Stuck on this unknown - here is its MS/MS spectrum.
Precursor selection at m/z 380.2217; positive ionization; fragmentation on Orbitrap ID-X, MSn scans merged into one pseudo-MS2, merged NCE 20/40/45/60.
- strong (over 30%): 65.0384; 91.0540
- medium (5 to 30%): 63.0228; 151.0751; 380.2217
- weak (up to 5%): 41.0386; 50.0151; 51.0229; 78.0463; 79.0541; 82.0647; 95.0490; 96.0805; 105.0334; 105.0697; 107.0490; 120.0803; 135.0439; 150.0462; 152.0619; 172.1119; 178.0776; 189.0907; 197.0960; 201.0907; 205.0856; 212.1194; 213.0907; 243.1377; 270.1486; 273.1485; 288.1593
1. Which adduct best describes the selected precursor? [M+H]+
2. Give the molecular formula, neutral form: C24H29NO3
3. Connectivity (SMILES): COc1cc2c(cc1OC)C(=O)C(CC1CCN(Cc3ccccc3)CC1)C2
4. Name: donepezil
